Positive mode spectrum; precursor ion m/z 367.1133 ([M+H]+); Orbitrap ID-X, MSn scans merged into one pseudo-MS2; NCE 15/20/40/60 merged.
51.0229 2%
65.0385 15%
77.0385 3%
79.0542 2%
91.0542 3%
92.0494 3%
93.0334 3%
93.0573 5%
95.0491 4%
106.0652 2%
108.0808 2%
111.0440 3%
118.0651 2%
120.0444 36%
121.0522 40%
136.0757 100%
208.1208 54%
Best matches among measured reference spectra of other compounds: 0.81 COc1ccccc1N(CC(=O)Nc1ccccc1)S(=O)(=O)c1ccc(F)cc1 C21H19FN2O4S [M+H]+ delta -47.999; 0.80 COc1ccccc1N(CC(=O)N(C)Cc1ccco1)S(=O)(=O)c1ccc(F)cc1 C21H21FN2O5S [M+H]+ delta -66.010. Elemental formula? C17H19FN2O4S. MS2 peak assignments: 208.1208 C11H16N2O2+; 136.0757 C8H10NO+; 121.0522 C7H7NO+; 120.0444 C7H6NO+; 95.0491 C6H7O+; 93.0573 C6H7N+; 77.0385 C6H5+; 65.0385 C5H5+. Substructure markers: 77.0385 = phenyl. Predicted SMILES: CCNC(=O)CN(c1ccccc1OC)S(=O)(=O)c1ccc(F)cc1.
